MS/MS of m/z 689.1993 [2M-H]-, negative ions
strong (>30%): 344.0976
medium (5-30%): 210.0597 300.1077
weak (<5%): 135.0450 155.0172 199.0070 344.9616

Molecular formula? C18H19NO4S
Can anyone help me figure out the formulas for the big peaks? 344.0976 C18H18NO4S-; 210.0597 C10H12NO2S-
Proposed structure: CC1CN(S(=O)(=O)Cc2cccc(C(=O)O)c2)Cc2ccccc21
Annotated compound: 3-{[(4-methyl-1,2,3,4-tetrahydroisoquinolin-2-yl)sulfonyl]methyl}benzoic acid
Instrument: Bruker timsTOF Pro 2
Collision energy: stepped 20/40/60 eV
CCS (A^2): 244.1
